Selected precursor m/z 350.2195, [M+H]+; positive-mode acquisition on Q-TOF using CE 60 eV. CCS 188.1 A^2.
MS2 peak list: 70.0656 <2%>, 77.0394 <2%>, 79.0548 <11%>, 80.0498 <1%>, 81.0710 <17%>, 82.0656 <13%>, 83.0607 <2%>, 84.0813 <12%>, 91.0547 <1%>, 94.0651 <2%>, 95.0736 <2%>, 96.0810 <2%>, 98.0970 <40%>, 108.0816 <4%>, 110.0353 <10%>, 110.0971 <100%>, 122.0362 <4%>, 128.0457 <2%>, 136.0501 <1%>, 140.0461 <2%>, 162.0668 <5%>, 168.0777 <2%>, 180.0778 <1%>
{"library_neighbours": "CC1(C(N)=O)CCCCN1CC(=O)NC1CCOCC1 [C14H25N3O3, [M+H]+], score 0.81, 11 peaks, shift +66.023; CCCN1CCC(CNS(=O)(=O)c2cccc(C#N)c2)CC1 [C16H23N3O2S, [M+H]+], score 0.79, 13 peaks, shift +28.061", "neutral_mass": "349.2114", "formula": "C17H27N5O3", "precursor_ion": "C17H28N5O3+", "fragments": "110.0971 C7H12N+; 98.0970 C6H12N+; 84.0813 C5H10N+; 82.0656 C5H8N+; 81.0710 C6H9+", "diagnostic_ions": "84.0813 = tetrahydropyridinium (piperidine type)", "smiles": "CCOC(=O)c1c[nH]n(C2CCN(C(C)C(=O)NC3CC3)CC2)c1=N"}
